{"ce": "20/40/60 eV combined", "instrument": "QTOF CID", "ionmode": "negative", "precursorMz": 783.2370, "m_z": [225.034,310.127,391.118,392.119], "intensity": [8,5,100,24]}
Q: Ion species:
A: [2M-H]-
Q: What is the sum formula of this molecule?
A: C19H24N2O3S2
Q: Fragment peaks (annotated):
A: 310.127 C19H20NOS-; 225.034 C9H9N2O3S-
Q: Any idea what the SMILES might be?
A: NS(=O)(=O)Cc1ccc(CNC(=O)c2cc3c(s2)CCCCCC3)cc1
